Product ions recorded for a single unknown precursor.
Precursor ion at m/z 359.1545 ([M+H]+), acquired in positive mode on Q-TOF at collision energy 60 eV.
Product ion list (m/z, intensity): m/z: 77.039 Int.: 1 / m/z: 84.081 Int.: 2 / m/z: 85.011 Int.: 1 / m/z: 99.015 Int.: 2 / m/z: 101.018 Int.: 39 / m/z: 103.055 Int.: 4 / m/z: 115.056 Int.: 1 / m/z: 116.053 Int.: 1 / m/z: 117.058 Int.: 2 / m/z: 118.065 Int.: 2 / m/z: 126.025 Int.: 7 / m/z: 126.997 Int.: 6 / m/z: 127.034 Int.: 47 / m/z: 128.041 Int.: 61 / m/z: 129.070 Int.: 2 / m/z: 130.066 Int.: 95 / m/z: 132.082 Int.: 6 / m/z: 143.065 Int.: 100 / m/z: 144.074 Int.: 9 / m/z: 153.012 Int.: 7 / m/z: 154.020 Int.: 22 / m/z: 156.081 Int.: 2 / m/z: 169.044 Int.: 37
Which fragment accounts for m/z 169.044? C7H9N2OS+. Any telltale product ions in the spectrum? 130.066 = indolylmethyl (quinolinium). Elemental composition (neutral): C18H22N4O2S. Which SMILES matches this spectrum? n1cc(C(C)C)sc1NC(=O)NC(CO)Cc1c[nH]c2ccccc12. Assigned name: 1-[1-hydroxy-3-(1H-indol-3-yl)propan-2-yl]-3-[5-(propan-2-yl)-1,3-thiazol-2-yl]urea.
